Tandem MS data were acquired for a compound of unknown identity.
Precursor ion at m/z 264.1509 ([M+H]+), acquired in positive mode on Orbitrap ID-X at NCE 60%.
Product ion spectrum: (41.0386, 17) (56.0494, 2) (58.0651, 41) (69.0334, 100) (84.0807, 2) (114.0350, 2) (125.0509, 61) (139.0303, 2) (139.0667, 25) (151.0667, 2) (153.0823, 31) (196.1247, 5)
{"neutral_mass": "263.1434", "precursor_ion": "C14H19FN3O+", "fragments": "125.0509 C6H6FN2+; 69.0334 C4H5O+; 58.0651 C3H8N+", "formula": "C14H18FN3O", "rdbe": "7", "groups": "amide, pyridine, aryl fluoride", "smiles": "O=C(C1CC1)N1CCCN(c2cccc(F)n2)CC1"}
